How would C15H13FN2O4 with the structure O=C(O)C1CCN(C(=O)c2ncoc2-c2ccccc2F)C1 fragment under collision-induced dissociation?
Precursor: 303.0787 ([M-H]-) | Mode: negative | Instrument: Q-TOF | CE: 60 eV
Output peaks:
m/z = 65.998, y = 330;
m/z = 102.035, y = 74;
m/z = 107.050, y = 44;
m/z = 114.034, y = 717;
m/z = 117.046, y = 30;
m/z = 134.041, y = 1000;
m/z = 135.027, y = 38;
m/z = 156.032, y = 715;
m/z = 157.042, y = 31;
m/z = 169.040, y = 38;
m/z = 170.025, y = 266;
m/z = 184.028, y = 45;
m/z = 185.036, y = 602;
m/z = 197.029, y = 72;
m/z = 197.038, y = 57
Collision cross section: 177.1
